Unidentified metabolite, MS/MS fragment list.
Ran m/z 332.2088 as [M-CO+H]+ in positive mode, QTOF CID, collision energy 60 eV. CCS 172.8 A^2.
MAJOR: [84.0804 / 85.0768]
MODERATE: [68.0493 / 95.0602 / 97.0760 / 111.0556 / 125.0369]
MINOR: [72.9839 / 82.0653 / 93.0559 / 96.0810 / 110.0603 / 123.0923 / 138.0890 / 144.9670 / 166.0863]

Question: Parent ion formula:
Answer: C17H26N5O2+
Question: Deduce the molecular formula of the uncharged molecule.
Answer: C18H25N5O3
Question: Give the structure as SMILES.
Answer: Cn1ccc(C(=O)NC2(C3CCCN3C(=O)CC3CCC(=O)N3)CC2)n1
Question: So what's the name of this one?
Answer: 1-methyl-N-(1-{1-[2-(5-oxopyrrolidin-2-yl)acetyl]pyrrolidin-2-yl}cyclopropyl)-1H-pyrazole-3-carboxamide
